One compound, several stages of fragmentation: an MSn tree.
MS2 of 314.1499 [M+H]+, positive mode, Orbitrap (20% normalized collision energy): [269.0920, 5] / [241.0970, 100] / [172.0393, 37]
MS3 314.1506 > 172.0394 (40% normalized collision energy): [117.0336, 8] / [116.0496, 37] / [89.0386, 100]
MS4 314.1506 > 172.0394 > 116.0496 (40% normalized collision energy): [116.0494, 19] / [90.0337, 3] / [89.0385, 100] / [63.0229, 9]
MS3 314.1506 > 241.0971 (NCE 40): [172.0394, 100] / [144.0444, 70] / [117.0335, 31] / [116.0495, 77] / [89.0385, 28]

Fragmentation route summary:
C17H20N3O3+ -(C7H14N2O)-> C10H6NO2+ -(C2O2)-> C8H6N+
C17H20N3O3+ -(C3H7NO)-> C14H13N2O2+
1. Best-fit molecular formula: C17H19N3O3
2. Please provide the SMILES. CN(C)C(=O)C1CCCN1C(=O)c1ocnc1-c1ccccc1
